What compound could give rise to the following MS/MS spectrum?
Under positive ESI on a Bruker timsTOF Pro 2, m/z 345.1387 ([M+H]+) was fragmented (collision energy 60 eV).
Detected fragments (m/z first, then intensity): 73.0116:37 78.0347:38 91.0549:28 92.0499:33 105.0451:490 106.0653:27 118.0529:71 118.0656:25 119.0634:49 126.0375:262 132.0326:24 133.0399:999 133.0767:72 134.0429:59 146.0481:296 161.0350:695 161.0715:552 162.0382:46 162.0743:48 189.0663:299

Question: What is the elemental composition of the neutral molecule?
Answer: C17H20N4O2S
Question: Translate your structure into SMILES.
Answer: CCn1c(=O)[nH]c2cc(C(=O)N(C)CCc3nc(C)cs3)ccc21
